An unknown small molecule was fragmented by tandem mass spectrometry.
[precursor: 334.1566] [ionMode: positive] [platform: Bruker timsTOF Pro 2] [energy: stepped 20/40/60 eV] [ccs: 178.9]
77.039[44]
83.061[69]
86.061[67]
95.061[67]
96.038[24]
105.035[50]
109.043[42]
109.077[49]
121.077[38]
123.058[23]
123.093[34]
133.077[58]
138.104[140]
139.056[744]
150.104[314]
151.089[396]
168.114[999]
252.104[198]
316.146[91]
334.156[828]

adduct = [M+H]+
precursor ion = C17H21FN3O3+
neutral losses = H2O (water) to 316.146
formula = C17H20FN3O3
rdbe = 9
groups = amide; methoxy; benzene ring; pyrazole; aryl fluoride
smiles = COc1ccc(CC(=O)NC2CCOC2c2ccnn2C)cc1F
